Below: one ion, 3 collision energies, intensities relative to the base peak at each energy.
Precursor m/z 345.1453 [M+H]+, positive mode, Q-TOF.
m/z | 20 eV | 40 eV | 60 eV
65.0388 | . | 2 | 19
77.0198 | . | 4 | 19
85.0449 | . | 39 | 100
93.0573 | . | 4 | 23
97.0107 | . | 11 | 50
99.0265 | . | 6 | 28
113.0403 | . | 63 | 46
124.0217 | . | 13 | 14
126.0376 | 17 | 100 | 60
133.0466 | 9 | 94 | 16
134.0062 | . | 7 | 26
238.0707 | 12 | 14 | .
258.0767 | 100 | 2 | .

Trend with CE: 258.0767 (C12H14F2NOS+) dominant early, 85.0449 (C5H6F+) dominant late.
Formula	C16H22F2N2O2S
Name	2-(difluoromethyl)-2-methyl-N-[2-(morpholin-4-yl)-2-(thiophen-2-yl)ethyl]cyclopropane-1-carboxamide
Smiles	CC1(C(F)F)CC1C(=O)NCC(c1cccs1)N1CCOCC1
